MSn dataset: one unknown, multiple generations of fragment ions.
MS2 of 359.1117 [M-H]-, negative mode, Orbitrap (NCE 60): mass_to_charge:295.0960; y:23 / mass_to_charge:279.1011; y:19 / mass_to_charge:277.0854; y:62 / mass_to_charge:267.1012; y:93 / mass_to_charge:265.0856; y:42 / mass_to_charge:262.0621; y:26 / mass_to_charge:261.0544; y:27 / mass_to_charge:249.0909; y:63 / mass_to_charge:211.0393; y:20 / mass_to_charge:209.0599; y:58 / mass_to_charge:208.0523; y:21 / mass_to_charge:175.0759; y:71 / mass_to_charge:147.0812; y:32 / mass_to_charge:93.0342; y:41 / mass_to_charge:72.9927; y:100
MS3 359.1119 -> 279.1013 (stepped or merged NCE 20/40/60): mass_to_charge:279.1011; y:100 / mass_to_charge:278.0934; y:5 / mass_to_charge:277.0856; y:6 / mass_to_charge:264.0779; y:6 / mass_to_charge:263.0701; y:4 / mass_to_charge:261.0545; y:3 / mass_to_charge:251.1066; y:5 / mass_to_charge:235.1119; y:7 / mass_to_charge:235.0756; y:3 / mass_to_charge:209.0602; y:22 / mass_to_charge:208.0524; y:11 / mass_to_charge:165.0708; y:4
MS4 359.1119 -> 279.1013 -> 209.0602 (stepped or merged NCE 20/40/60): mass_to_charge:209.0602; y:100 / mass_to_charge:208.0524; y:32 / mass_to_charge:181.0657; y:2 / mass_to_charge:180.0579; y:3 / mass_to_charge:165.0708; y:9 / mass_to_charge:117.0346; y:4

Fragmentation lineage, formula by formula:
C19H19O7- -(CH4O4)-> C18H15O3-
FORMULA: C19H20O7
CLASS: Tetralins
SMILES: CC1CC(=O)C2C(O)(C1)CC(O)C13OC21C(=O)c1cccc(O)c1C3O
